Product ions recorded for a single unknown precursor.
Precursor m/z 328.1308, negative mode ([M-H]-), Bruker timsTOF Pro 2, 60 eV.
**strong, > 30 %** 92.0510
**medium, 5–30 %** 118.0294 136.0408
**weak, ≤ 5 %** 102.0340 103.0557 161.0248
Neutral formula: C17H19N3O4. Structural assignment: O=C(CCc1nc(C2CCCC2)no1)Nc1ccc(C(=O)O)cc1.
